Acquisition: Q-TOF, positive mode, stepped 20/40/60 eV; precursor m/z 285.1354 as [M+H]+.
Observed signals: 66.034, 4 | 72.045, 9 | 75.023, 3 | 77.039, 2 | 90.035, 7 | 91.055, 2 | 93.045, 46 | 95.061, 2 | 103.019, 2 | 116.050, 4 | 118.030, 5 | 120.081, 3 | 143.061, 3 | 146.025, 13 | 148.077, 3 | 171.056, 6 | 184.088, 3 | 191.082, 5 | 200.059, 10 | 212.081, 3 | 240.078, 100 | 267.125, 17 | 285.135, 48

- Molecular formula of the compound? C15H16N4O2
- Resolved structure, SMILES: Cc1nccc(C(=O)Nc2cccc(C(=O)N(C)C)c2)n1
